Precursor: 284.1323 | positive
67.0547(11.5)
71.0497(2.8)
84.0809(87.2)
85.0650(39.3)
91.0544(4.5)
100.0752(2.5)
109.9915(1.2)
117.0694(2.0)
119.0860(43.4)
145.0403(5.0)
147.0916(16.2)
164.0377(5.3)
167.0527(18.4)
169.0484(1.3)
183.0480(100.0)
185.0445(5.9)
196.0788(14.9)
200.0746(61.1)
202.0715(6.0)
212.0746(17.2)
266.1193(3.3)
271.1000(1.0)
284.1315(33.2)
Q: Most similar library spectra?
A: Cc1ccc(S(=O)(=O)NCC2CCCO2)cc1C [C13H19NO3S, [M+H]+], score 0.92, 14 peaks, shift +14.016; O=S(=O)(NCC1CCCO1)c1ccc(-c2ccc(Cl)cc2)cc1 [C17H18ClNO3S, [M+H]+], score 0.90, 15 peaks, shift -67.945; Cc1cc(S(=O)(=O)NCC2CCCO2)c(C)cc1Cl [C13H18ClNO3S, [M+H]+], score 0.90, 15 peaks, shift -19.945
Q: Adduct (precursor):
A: [M+H]+
Q: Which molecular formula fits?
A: C14H21NO3S
Q: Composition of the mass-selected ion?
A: C14H22NO3S+
Q: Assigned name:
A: N-[(oxolan-2-yl)methyl]-4-(propan-2-yl)benzene-1-sulfonamide
Q: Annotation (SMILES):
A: CC(C)c1ccc(S(=O)(=O)NCC2CCCO2)cc1
Q: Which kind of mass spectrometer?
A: Bruker timsTOF Pro 2
Q: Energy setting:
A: 20 eV
Q: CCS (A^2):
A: 166.5
